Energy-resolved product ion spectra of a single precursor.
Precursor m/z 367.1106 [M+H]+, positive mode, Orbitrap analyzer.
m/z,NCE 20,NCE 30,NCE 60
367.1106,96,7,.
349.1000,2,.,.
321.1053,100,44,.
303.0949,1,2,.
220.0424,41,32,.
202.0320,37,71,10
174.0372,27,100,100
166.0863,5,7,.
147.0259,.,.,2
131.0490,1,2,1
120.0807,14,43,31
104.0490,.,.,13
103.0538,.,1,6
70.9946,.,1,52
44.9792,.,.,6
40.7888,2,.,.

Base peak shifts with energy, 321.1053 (C19H17N2OS+) first, then 174.0372 (C10H8NS+) at the top of the ramp.
- Formula: C20H18N2O3S
- SMILES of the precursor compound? C(=O)(Cc1csc(-c2ccccc2)n1)NC(Cc1ccccc1)C(=O)O
